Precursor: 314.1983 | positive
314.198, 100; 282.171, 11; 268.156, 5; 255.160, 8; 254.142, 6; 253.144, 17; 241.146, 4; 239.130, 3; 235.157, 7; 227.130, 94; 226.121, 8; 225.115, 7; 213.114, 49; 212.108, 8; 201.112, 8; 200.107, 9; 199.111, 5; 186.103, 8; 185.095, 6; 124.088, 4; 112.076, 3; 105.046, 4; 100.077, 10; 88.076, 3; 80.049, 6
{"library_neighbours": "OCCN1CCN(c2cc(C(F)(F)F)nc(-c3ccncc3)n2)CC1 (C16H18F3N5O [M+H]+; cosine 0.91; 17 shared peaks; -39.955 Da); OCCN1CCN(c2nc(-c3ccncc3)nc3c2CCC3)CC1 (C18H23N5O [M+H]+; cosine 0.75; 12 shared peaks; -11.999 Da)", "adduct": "[M+H]+", "candidate_formulas": "C9H25ClFN9 (+1.5 ppm), C17H23N5O (+2.4 ppm), C11H25F2N5O3 (-4.9 ppm), C12H23F4N5 (+6.6 ppm), C14H29F2NO2S (+7.4 ppm); 16 CHNOPSFCl formulas within 10 ppm", "formula": "C17H23N5O", "smiles": "C1CN(CCO)CCN1c1cc(CC)nc(-c2ccncc2)n1", "name": "2-{4-[6-ethyl-2-(pyridin-4-yl)pyrimidin-4-yl]piperazin-1-yl}ethan-1-ol", "instrument": "Bruker timsTOF Pro 2", "collision_energy": "40 eV", "ccs": "187.6"}
